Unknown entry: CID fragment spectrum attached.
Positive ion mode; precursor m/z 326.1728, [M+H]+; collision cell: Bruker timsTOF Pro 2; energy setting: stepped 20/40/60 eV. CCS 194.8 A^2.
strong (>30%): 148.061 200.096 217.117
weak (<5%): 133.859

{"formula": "C16H19N7O", "smiles": "Cc1ncccc1OC1CCN(c2nc(N)c3cnn(C)c3n2)C1", "name": "1-methyl-6-{3-[(2-methylpyridin-3-yl)oxy]pyrrolidin-1-yl}-1H-pyrazolo[3,4-d]pyrimidin-4-amine"}
